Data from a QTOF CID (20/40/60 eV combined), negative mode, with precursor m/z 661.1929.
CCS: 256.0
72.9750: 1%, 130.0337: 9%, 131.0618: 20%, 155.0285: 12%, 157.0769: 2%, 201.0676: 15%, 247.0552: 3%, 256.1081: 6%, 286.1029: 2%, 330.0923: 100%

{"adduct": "[2M-H]-", "neutral_mass": "331.0991", "formula": "C16H17N3O3S", "precursor_ion": "C32H33N6O6S2-", "fragments": "201.0676 C11H9N2O2-, 130.0337 C5H8NOS-", "smiles": "C(=O)(CSc1nc(O)cc(=O)n1-c1ccccc1C)NC1CC1", "name": "N-cyclopropyl-2-{[4-hydroxy-1-(2-methylphenyl)-6-oxo-1,6-dihydropyrimidin-2-yl]sulfanyl}acetamide"}
